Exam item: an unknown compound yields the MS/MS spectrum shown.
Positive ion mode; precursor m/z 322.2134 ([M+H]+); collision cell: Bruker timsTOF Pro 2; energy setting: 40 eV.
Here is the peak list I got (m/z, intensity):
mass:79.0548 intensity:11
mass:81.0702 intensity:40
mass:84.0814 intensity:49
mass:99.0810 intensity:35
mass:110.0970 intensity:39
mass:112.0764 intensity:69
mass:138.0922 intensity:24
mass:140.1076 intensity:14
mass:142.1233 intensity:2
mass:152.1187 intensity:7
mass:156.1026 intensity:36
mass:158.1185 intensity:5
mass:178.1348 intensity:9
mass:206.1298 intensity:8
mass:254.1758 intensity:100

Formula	C17H27N3O3
Smiles	CC(OCC1CCCCO1)C(=O)N1CCCC1Cn1cccn1
